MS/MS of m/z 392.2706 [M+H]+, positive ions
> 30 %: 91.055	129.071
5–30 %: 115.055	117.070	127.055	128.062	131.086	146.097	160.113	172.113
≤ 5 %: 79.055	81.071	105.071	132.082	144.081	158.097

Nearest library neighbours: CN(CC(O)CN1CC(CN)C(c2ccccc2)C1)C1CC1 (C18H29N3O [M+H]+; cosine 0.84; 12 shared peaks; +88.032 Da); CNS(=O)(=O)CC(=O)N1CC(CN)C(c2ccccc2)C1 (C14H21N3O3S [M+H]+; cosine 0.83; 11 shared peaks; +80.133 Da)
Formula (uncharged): C25H33N3O
Identify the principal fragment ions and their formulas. 160.113 C11H14N+; 129.071 C10H9+; 128.062 C10H8+; 117.070 C9H9+; 91.055 C7H7+
What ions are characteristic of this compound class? 91.055 = benzyl/tropylium
Can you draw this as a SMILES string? C1CCCC1C(NC(=O)CN1CC(CN)C(c2ccccc2)C1)c1ccccc1
Instrument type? Bruker timsTOF Pro 2
Collision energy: 60 eV
CCS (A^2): 206.3
